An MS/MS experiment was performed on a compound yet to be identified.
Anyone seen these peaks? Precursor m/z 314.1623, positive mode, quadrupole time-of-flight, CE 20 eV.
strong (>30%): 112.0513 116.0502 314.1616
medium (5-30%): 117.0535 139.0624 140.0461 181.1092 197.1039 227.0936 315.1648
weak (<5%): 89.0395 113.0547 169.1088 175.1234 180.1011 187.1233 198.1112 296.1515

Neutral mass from [M+H]+: 314.1623 - 1.0073 = 313.1550 Da.
We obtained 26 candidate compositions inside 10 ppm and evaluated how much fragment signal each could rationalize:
C13H20FN5O3 0.0 ppm, 89%
C14H24N3O3P -1.6 ppm, 75%
C16H19N5O2 +3.7 ppm, 91%
C13H23N5O2S -7.1 ppm, 88%
Best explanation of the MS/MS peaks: C16H19N5O2 (+3.7 ppm, RDBE 10).
Fragments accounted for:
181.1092 C8H13N4O+, loss of C8H7NO
140.0461 C5H6N3O2+, loss of C11H14N2
139.0624 C5H7N4O+, loss of C11H13NO
116.0502 C8H6N+, loss of C8H14N4O2
112.0513 C4H6N3O+, loss of C12H14N2O
Likely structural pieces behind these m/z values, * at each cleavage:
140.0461 *C(=O)Cn1ncn(C)c1=O
116.0502 *Cc1ccc(C#N)cc1
112.0513 *Cn1ncn(C)c1=O
Final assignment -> N-[(4-cyanophenyl)methyl]-2-(4-methyl-5-oxo-4,5-dihydro-1H-1,2,4-triazol-1-yl)-N-propylacetamide, C16H19N5O2, N(CCC)(Cc1ccc(C#N)cc1)C(=O)Cn1ncn(C)c1=O
